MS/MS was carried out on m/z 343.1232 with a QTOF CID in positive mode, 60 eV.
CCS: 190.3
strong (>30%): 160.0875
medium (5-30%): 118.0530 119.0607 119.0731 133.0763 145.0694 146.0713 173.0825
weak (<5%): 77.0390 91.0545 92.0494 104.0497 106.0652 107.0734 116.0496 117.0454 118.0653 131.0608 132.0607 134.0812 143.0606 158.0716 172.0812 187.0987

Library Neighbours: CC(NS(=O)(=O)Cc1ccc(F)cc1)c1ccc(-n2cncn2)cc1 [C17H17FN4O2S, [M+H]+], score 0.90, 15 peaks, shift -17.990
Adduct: [M+H]+
Candidate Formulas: C17H18N4O2S (+2.6 ppm), C13H24ClFN2O3S (-6.1 ppm), C21H20ClFO (-8.0 ppm), C10H20F5N2O3P (+8.0 ppm); 79 CHNOPSFCl formulas within 10 ppm
Formula: C17H18N4O2S
Precursor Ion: C17H19N4O2S+
Smiles: CC(NS(=O)(=O)Cc1ccccc1)c1ccc(-n2cncn2)cc1
